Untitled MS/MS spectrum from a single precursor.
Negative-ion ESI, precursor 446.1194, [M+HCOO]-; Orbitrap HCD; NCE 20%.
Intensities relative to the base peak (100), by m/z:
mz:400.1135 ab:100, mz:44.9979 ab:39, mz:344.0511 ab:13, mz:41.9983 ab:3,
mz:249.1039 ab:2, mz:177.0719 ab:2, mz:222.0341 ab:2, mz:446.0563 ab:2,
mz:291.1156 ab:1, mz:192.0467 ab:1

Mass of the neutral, [M+HCOO]- basis: 446.1194 - 44.9982 = 401.1212 Da
Formula: C20H20FN3O3S, +0.6 ppm, RDBE 12 (one of 79 candidates at 5 ppm).
Annotated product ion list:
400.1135 C20H19FN3O3S-, loss of formic acid from the adduct (CH2O2)
344.0511 C16H11FN3O3S-, loss of C5H10O2
41.9983 CNO-, loss of C20H21FN2O4S; cyanate
Confirmed: CC1(C)CC(NC(=O)CCc2nc(-c3cccs3)no2)c2ccc(F)cc2O1 (C20H20FN3O3S).
